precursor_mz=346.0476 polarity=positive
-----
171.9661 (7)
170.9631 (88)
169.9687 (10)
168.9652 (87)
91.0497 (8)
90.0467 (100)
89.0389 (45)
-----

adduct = [M+H]+
formula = C14H20BrNO2S
rdbe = 5
groups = sulfone; tertiary amine; benzene ring; aryl bromide
name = 3-{[(2-bromophenyl)methyl](propyl)amino}-1lambda6-thiolane-1,1-dione
smiles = CCCN(Cc1ccccc1Br)C1CCS(=O)(=O)C1
instrument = Bruker timsTOF Pro 2
collision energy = 60 eV
ccs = 164.4
